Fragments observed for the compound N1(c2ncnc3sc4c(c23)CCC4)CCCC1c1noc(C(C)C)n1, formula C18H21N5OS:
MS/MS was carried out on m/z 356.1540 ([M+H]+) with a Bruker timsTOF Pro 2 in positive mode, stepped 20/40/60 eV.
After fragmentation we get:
#mass/charge | I(rel) | assignment
175.033 | 12 | C9H7N2S+
190.048 | 3 | 
192.060 | 7 | C9H10N3S+
202.044 | 3 | C10H8N3S+
204.059 | 6 | C10H10N3S+
216.060 | 5 | C11H10N3S+
217.063 | 6 | 
229.066 | 3 | 
244.091 | 53 | C13H14N3S+
246.089 | 4 | 
271.102 | 7 | 
356.155 | 100 | C18H22N5OS+
CCS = 185.6
